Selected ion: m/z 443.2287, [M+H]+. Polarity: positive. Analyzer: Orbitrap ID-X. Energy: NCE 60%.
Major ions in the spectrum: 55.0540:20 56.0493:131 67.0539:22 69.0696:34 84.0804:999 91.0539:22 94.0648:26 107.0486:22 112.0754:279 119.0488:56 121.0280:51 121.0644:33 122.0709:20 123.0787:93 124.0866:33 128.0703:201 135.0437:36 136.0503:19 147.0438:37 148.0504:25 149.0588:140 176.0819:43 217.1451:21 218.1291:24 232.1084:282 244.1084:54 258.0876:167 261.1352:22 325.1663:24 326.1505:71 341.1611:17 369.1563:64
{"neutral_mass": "442.2216", "precursor_ion": "C23H31N4O5+", "fragments": "232.1084 C12H14N3O2+, 112.0754 C6H10NO+, 84.0804 C5H10N+", "diagnostic_ions": "84.0804 = tetrahydropyridinium (piperidine type)", "formula": "C23H30N4O5", "rdbe": "11", "groups": "amide, carbamate, benzene ring, piperidine, pyrazole", "smiles": "CC(C)(C)OC(=O)N1CCCC(C(=O)Nc2cnn(CC3COc4ccccc4O3)c2)C1"}
